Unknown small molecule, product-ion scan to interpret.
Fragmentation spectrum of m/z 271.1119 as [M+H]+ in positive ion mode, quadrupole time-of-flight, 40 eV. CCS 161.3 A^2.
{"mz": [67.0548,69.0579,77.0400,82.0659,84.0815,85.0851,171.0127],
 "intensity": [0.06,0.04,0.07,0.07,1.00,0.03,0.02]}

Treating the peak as [M+H]+ leaves a neutral of 271.1119 - 1.0073 = 270.1046 Da.
Accurate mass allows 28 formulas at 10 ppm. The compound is C12H18N2O3S (+3.0 ppm, 5 rings plus double bonds).
The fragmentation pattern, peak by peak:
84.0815 C5H10N+, loss of C7H9NO3S
82.0659 C5H8N+, loss of C7H11NO3S
77.0400 C6H5+, loss of C6H14N2O3S; phenyl
69.0579 C4H7N+, loss of C8H12NO3S
67.0548 C5H7+, loss of C7H12N2O3S
Interpreted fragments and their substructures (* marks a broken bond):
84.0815 *C(CN)C1CC1
82.0659 *C(CN)C1CC1
77.0400 *c1ccccc1*
69.0579 *NC(*)C1CC1
We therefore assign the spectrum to COc1ccccc1S(=O)(=O)NC(CN)C1CC1, a compound of formula C12H18N2O3S.
Note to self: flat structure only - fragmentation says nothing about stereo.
